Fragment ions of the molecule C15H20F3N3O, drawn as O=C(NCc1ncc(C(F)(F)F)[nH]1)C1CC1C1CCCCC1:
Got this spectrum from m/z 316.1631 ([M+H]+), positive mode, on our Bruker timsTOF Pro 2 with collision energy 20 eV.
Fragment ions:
strong (>30%): 133.102 316.164 151.112 91.055
medium (5-30%): 166.059 67.055 107.086 149.033 81.070 105.070
weak (<5%): 123.117 85.065 298.153
